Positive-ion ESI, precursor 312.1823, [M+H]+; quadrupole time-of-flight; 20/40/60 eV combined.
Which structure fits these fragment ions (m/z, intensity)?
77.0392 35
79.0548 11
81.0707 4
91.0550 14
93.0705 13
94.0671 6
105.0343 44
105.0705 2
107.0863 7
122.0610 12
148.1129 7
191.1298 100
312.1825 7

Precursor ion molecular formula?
C17H22N5O+
Are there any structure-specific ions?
105.0343 = benzoyl, 77.0392 = phenyl
Formula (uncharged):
C17H21N5O
Which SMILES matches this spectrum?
C=C(C)Cn1nnc(C2(NC(=O)c3ccccc3)CCCC2)n1
Annotated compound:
N-{1-[2-(2-methylprop-2-en-1-yl)-2H-1,2,3,4-tetrazol-5-yl]cyclopentyl}benzamide
